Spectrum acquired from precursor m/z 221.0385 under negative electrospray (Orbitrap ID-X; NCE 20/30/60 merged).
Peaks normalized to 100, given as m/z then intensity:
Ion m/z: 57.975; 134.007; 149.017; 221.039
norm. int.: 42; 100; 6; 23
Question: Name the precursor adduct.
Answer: [M-H]-
Question: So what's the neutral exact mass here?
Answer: 222.0463
Question: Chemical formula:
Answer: C10H10N2O2S
Question: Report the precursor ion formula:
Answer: C10H9N2O2S-
Question: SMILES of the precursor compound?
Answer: Cc1nc(-c2cc(C(=O)O)n(C)c2)cs1
